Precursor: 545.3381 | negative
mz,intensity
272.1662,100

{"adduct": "[2M-H]-", "neutral_mass": "273.1729", "formula": "C17H23NO2", "precursor_ion": "C34H45N2O4-", "fragments": "272.1662 C17H22NO2-", "instrument": "Bruker timsTOF Pro 2", "collision_energy": "20 eV", "ccs": "233.2"}
